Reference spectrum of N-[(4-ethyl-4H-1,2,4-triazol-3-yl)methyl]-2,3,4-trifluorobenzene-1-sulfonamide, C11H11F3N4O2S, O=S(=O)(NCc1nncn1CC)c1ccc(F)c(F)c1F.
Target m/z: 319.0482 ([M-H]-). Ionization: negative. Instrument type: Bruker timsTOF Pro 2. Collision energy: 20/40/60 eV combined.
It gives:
69.0464; 7 / 77.9657; 2 NO2S- / 93.0151; 8 C6H2F- / 111.0059; 20 / 113.0213; 51 C6H3F2- / 131.0120; 25 C6H2F3- / 138.0160; 15 / 176.9828; 100 C6H3F2O2S- / 187.0288; 2 C5H7N4O2S- / 189.9770; 4 / 201.9777; 8 C7H2F2NO2S- / 209.9840; 10 C6H3F3NO2S- / 215.0723; 2 / 271.0114; 5 C9H5F2N4O2S- / 299.0421; 15 C11H9F2N4O2S- / 319.0487; 83 C11H10F3N4O2S-
CCS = 162.9
